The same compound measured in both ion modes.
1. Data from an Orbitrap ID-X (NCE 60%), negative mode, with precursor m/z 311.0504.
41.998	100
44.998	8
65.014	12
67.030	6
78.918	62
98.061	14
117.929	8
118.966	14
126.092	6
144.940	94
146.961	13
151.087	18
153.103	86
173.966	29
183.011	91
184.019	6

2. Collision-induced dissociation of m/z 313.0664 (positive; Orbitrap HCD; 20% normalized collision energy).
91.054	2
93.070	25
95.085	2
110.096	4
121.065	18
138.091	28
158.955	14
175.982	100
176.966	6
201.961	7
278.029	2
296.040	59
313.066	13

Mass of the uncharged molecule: 312.0577 from 311.0504 as [M-H]-, 312.0591 from 313.0664 as [M+H]+.
Empirical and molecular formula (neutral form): C12H17BrN4O
Main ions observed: from the [M-H]- precursor, 173.966 C4H5BrN3-; 153.103 C8H13N2O-; 144.940 C3H2BrN2-; 78.918 Br-; 41.998 CNO-
In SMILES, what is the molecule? NC1CC2CC(C(=O)NCc3[nH]ncc3Br)CC12
